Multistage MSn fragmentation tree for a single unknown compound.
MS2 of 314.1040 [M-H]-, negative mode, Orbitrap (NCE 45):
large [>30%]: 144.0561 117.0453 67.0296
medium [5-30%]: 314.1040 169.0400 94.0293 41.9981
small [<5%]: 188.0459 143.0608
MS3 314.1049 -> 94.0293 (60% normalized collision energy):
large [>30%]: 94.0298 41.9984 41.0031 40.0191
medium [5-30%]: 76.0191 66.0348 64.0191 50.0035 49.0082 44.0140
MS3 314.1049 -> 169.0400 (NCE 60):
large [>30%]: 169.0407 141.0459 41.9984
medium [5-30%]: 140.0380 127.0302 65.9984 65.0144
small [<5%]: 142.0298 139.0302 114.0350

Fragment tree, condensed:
C18H12N5O- -(C8H7N3)-> C10H5N2O-
1. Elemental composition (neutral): C18H13N5O
2. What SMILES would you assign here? O=C(Nc1cccc2ncccc12)c1ccc(-n2cccn2)nc1
3. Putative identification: 6-(1H-pyrazol-1-yl)-N-(5-quinolinyl)nicotinamide
